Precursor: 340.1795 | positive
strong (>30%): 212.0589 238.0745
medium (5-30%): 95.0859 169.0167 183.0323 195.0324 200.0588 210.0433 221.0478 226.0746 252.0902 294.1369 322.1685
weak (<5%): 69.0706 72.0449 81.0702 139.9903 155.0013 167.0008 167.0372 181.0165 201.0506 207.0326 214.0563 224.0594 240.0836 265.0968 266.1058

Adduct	[M+H]+
Neutral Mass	339.1714
Candidate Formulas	C17H26ClN3O2 (+2.6 ppm), C12H27Cl2N7 (+5.1 ppm), C12H26FN5O3S (-5.4 ppm), C10H23ClFN9O (+7.1 ppm), C11H25N5O7 (-9.4 ppm); 34 CHNOPSFCl formulas within 10 ppm
Formula	C17H26ClN3O2
Smiles	CN(C)C(=O)c1cnc(N2CCC(C(C)(C)C)C(O)C2)c(Cl)c1
Instrument	Bruker timsTOF Pro 2
Collision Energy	40 eV
Ccs	184.9
